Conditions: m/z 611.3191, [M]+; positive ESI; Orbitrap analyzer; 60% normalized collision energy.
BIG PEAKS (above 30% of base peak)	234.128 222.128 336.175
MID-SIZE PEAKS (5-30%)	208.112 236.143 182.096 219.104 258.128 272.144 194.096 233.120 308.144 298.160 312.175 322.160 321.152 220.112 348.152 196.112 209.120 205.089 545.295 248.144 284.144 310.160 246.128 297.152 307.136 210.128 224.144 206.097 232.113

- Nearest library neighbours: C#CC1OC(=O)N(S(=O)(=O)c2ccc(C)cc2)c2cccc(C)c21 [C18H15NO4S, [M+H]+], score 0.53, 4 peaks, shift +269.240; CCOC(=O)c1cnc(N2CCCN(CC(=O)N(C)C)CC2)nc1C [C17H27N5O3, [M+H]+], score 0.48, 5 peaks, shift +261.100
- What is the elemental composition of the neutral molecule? C42H44ClN2+
- Structure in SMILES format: CCN1C(=CC=C2CCCC(C=CC3=[N+](CC)c4ccc5ccccc5c4C3(C)C)=C2Cl)C(C)(C)c2c1ccc1ccccc21
